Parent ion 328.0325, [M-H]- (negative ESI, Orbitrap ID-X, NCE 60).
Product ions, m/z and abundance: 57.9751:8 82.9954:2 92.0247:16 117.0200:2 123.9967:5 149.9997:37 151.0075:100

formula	C14H11N5OS2
groups	thioether; thiophene; imidazole; pyrimidine
smiles	Cc1oc(-c2cccs2)nc1CSc1ncnc2nc[nH]c12
